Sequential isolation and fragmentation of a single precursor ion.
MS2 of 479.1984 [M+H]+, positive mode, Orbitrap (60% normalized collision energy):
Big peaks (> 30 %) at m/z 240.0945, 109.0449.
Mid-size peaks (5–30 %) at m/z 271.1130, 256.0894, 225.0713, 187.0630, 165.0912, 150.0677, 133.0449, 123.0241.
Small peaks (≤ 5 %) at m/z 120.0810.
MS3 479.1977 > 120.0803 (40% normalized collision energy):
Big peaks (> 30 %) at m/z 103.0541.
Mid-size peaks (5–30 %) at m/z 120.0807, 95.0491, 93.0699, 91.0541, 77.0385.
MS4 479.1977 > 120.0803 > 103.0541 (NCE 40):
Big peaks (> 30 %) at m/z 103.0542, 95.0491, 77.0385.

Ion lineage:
C27H28FN2O5+ -(C19H18FNO5)-> C8H10N+ -(H3N)-> C8H7+
{"formula": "C27H27FN2O5", "smiles": "COc1cc2c(cc1OC)C(c1ccc(F)cc1)N(C(=O)NC(Cc1ccccc1)C(=O)O)CC2"}
